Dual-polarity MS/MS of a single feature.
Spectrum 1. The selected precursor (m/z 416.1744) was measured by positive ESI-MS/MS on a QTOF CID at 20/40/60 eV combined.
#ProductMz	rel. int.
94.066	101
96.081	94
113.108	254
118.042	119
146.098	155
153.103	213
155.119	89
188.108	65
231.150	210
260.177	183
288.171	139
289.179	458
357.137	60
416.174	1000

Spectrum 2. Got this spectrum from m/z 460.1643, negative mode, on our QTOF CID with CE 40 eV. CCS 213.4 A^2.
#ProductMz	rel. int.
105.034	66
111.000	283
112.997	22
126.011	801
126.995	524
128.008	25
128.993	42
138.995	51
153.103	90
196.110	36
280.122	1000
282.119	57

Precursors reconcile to 415.1671 from 416.1744 as [M+H]+, 415.1661 from 460.1643 as [M+HCOO]-.
Q: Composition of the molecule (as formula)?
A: C22H26ClN3O3
Q: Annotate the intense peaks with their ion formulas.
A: from the [M+H]+ precursor, 288.171 C16H22N3O2+, 260.177 C15H22N3O+, 153.103 C8H13N2O+, 146.098 C10H12N+, 113.108 C6H13N2+
Q: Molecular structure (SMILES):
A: C1CC(NC(=O)C(Oc2ccc(Cl)cc2)c2ccccc2)CCN1CC(=O)NC
